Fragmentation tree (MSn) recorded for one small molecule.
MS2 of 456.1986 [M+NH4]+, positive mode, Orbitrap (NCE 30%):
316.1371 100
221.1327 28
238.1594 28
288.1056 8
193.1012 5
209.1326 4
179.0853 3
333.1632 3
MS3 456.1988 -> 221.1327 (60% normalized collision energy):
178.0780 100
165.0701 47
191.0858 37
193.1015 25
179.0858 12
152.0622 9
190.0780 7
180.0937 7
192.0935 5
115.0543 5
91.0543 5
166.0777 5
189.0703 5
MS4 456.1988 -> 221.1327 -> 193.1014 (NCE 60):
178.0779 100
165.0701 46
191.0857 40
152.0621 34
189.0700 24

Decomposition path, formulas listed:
C21H34N3O4S2+ -(C4H17N3O4S2)-> C17H17+ -(C2H4)-> C15H13+
Q: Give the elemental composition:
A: C21H30N2O4S2
Q: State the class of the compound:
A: Biphenyls and derivatives
Q: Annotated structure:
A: CC(CNS(=O)(=O)C(C)C)c1ccc(-c2ccc(CCNS(C)(=O)=O)cc2)cc1
Q: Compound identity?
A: Mibampator
